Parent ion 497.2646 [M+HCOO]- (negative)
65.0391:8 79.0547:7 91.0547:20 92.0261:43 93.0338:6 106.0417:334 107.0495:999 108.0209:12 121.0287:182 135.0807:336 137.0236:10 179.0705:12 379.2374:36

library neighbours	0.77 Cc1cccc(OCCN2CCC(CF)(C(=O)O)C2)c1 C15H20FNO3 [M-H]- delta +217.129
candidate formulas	C24H40ClF3O2 (-1.1 ppm), C27H39ClF2O (+1.4 ppm), C27H36N2O4 (-2.5 ppm), C22H39F3N2O2S (-4.5 ppm), C20H36ClF3N6 (+4.8 ppm); 45 CHNOPSFCl formulas within 5 ppm
formula	C27H36N2O4
class	Organoheterocyclic compounds > Piperidines > Phenylpiperidines
np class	Terpenoids; Diterpenoids
name	Repaglinide
smiles	CCOc1cc(CC(=O)NC(CC(C)C)c2ccccc2N2CCCCC2)ccc1C(=O)O
reported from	Salvia regla
instrument	Orbitrap ID-X
collision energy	NCE 60%
